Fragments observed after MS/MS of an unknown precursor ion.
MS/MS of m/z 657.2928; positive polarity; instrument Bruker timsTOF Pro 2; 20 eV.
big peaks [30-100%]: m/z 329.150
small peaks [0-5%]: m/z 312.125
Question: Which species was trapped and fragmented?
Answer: [2M+H]+
Question: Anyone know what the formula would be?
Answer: C18H20N2O4
Question: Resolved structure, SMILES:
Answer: CCCOc1ccc(OCC(=O)Nc2ccc(C(N)=O)cc2)cc1
Question: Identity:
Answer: 4-[2-(4-propoxyphenoxy)acetamido]benzamide
